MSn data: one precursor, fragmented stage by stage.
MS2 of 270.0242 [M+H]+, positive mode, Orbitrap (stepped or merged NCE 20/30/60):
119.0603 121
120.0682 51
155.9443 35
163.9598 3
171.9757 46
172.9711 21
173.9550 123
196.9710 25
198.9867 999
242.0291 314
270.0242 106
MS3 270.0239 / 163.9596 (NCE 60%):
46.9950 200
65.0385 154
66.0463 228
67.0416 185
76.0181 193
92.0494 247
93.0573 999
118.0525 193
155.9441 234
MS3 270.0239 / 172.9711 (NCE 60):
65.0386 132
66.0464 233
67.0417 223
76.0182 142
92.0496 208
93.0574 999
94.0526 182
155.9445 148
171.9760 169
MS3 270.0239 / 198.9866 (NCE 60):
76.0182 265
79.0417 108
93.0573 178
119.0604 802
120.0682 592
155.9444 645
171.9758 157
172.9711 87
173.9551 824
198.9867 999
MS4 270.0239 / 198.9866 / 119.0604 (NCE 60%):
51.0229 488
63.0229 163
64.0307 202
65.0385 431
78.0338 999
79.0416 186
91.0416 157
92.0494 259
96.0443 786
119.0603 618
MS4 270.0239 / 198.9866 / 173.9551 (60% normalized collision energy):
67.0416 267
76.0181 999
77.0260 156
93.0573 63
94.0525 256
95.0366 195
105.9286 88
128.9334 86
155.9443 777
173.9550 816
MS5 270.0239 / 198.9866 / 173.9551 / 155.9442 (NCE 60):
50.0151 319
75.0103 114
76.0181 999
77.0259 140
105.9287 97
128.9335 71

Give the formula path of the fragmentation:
C10H13BrN3O+, minus C5H7NO gives C5H6BrN2+
C10H13BrN3O+, minus C3H5NO gives C7H8BrN2+, minus BrH gives C7H7N2+
{"formula": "C10H12BrN3O", "smiles": "CC1C(=O)NCCN1c1ccc(Br)cn1"}
